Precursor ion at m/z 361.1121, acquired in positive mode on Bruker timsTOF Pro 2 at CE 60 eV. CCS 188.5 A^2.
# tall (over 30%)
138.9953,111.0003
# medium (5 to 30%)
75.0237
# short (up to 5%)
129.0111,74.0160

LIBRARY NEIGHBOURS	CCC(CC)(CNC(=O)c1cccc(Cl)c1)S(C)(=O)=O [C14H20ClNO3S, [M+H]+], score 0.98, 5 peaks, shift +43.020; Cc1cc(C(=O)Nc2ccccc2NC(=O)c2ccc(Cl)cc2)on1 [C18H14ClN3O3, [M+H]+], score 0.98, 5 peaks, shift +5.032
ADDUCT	[M+H]+
NEUTRAL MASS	360.1041
FORMULA	C19H18ClFN2O2
GROUPS	amide, benzene ring, piperidine, aryl fluoride, aryl chloride
NAME	1-(4-chlorobenzoyl)-N-(4-fluorophenyl)piperidine-4-carboxamide
SMILES	O=C(Nc1ccc(F)cc1)C1CCN(C(=O)c2ccc(Cl)cc2)CC1
